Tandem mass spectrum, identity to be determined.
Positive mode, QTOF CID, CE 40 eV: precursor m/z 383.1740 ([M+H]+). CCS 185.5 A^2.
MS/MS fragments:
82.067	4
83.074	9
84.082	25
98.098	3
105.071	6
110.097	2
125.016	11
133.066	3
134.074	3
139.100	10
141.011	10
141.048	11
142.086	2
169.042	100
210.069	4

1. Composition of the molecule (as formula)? C19H27ClN2O4
2. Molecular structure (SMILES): Cc1cc(Cl)ccc1OC(C)C(=O)N1CCC(N(CC)CC(=O)O)CC1
